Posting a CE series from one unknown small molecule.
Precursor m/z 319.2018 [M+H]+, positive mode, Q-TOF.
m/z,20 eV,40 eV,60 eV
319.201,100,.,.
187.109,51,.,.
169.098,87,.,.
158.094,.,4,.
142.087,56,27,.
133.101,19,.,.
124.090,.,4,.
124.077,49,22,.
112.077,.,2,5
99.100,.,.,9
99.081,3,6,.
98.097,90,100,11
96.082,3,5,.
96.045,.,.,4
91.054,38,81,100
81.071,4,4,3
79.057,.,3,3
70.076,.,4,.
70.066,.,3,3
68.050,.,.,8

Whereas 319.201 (C18H27N2O3+) is the most intense fragment under gentle conditions, 91.054 (C7H7+) prevails under harsh ones.
FRAGMENTS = 187.109 C8H15N2O3+; 169.098 C8H13N2O2+; 142.087 C7H12NO2+; 133.101 C10H13+; 124.077 C7H10NO+; 98.097 C6H12N+; 91.054 C7H7+
FORMULA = C18H26N2O3
SMILES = CC(CCc1ccccc1)NC(=O)C(=O)N1CCC(C(C)O)C1
NAME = 2-[3-(1-hydroxyethyl)pyrrolidin-1-yl]-2-oxo-N-(4-phenylbutan-2-yl)acetamide
